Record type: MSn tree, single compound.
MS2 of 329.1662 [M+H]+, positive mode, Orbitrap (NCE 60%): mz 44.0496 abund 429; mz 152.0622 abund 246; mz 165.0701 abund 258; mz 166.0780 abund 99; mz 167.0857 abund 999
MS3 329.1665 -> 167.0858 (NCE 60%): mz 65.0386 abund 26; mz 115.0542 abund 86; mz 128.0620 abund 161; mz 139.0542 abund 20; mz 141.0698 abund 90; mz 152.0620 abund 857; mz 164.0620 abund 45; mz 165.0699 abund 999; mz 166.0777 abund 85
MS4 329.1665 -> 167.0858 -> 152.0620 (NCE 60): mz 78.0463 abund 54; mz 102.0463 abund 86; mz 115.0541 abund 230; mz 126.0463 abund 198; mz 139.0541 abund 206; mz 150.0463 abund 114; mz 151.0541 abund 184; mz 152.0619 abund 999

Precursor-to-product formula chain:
C19H22FN2O2+ -(C6H11FN2O2)-> C13H11+ -(CH3)-> C12H8+
Formula: C19H21FN2O2
Smiles: c1ccc(C(C(=O)NC(C)C(=O)NCCF)c2ccccc2)cc1
